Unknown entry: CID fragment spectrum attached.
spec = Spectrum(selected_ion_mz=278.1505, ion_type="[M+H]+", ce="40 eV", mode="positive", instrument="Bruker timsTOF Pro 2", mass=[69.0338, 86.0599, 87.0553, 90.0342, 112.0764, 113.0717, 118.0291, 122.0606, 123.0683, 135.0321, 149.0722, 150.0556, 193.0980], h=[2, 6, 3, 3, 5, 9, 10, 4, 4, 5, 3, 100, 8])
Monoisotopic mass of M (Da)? 277.1426
Give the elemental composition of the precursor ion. C14H20N3O3+
List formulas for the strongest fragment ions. 150.0556 C8H8NO2+, 118.0291 C7H4NO+, 113.0717 C5H9N2O+
Composition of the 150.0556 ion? C8H8NO2+
What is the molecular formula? C14H19N3O3
What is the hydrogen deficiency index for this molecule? 7
Please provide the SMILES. COc1cc(CC(=O)N2CCNC(=O)CC2C)ccn1
